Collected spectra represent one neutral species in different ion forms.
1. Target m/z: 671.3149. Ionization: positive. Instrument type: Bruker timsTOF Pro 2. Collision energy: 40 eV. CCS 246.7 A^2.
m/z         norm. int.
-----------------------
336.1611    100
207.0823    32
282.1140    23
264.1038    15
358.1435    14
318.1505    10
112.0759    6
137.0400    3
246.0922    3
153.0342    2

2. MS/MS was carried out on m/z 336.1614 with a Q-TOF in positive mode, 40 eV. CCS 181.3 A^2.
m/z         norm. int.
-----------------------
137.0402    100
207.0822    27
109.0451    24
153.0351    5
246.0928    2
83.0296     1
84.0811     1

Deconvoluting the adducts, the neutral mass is 335.1538 from 671.3149 as [2M+H]+, 335.1541 from 336.1614 as [M+H]+.
Formula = C18H22FNO4
Fragments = from the [M+H]+ precursor, 207.0822 C12H12FO2+, 153.0351 C8H6FO2+, 137.0402 C8H6FO+, 109.0451 C7H6F+
Smiles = c1(COCC2CC2)cc(C(=O)N2CCCC(C(=O)O)C2)ccc1F
